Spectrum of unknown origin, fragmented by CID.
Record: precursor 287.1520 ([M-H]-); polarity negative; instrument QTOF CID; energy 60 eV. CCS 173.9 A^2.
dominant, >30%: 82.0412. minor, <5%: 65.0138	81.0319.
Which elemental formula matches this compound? C15H20N4O2
Which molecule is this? 1-(1-cyclohexyl-1H-pyrazol-5-yl)-3-[(furan-3-yl)methyl]urea
Suggested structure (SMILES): O=C(NCc1ccoc1)Nc1ccnn1C1CCCCC1
